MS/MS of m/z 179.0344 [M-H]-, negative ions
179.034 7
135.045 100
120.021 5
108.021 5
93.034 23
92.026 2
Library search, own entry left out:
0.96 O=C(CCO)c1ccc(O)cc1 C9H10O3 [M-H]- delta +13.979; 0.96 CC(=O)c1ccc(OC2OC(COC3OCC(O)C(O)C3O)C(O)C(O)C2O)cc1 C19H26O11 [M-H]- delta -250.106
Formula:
C9H8O4
Can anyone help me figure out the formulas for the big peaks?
135.045 C8H7O2-, 120.021 C7H4O2-, 108.021 C6H4O2-, 93.034 C6H5O-
What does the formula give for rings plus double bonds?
6
What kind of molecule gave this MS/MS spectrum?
Organic oxygen compounds > Organooxygen compounds > Carbonyl compounds
Which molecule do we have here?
5-Acetylsalicylic acid
Structure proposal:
CC(=O)c1ccc(O)c(C(=O)O)c1
MS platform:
Orbitrap ID-X
CE:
NCE 30%
